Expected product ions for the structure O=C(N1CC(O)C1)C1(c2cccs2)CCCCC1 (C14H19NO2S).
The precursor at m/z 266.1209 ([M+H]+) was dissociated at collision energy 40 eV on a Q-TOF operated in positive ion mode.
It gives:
79.055 21 C6H7+
81.070 126 C6H9+
97.011 999 C5H5S+
100.040 66 C4H6NO2+
123.027 58 C7H7S+
154.123 34 C9H16NO+
165.074 126 C10H13S+
CCS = 158.1
